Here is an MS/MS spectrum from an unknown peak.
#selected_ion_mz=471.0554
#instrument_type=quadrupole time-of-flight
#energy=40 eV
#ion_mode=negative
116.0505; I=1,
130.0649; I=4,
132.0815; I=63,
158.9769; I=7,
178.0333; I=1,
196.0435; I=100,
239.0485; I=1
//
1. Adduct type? [M+HCOO]-
2. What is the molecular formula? C19H20Cl2N2O3S
3. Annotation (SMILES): CC(Cc1ccc(Cl)cc1Cl)NC(=O)N1CCS(=O)(=O)c2ccccc2C1
4. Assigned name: N-[1-(2,4-dichlorophenyl)propan-2-yl]-1,1-dioxo-2,3,4,5-tetrahydro-1lambda6,4-benzothiazepine-4-carboxamide
